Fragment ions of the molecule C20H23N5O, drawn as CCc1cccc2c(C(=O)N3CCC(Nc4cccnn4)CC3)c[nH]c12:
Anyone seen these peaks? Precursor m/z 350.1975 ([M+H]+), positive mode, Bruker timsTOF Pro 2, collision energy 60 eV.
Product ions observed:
84.0815/0.123;96.0561/0.200;129.0578/0.424;144.0447/0.123;144.0811/0.158;157.0527/0.362;172.0761/1.000
